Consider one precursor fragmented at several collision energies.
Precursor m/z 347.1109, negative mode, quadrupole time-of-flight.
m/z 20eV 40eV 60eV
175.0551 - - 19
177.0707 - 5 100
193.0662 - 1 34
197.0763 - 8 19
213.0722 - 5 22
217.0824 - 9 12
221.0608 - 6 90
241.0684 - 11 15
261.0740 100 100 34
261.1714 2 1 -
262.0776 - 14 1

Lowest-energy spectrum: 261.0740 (C15H11F2O2-) on top. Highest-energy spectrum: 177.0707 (C14H9-) on top.
{"adduct": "[M-H]-", "fragments": "261.0740 C15H11F2O2-; 221.0608 C15H9O2-; 217.0824 C14H11F2-; 213.0722 C14H10FO-; 197.0763 C14H10F-; 193.0662 C14H9O-; 177.0707 C14H9-; 175.0551 C14H7-", "formula": "C19H18F2O4", "smiles": "CC(C)(Oc1cc2c(cc1-c1cccc(C(F)F)c1)CCO2)C(=O)O", "name": "2-({5-[3-(difluoromethyl)phenyl]-2,3-dihydro-1-benzofuran-6-yl}oxy)-2-methylpropanoic acid"}
